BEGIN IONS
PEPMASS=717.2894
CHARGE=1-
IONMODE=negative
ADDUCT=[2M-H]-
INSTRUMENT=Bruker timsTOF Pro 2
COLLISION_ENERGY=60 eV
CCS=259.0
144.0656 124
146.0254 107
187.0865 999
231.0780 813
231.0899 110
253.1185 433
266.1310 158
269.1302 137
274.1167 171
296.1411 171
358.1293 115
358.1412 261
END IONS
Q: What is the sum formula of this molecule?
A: C18H21N3O5
Q: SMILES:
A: CC(C)c1noc(-c2ccccc2C(=O)N2CCOC(CC(=O)O)C2)n1
